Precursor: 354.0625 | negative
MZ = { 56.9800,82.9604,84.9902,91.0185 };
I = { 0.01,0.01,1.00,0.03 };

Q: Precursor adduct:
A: [M-H]-
Q: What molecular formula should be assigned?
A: C13H16F3NO5S
Q: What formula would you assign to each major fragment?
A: 91.0185 C6H3O-, 84.9902 CF3O-
Q: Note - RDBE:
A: 5
Q: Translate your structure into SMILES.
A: COCC1CCN(S(=O)(=O)c2c(O)cccc2OC(F)(F)F)C1
Q: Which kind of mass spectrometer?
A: Orbitrap ID-X
Q: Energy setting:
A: NCE 60%
